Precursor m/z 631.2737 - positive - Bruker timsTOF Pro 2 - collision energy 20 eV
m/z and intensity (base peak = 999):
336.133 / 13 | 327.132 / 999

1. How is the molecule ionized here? [2M+Na]+
2. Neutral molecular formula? C16H20N2O4
